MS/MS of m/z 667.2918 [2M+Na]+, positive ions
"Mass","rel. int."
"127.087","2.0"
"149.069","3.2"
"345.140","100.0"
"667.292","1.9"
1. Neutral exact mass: 322.1504
2. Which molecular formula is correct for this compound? C14H21F3N2O3
3. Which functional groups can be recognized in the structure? ester; urea; pyrrolidine; trifluoromethyl
4. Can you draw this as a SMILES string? NC(=O)N1CCCC1COC(=O)C1CCCC(C(F)(F)F)C1
5. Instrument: Bruker timsTOF Pro 2
6. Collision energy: 20/40/60 eV combined
7. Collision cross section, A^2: 242.1
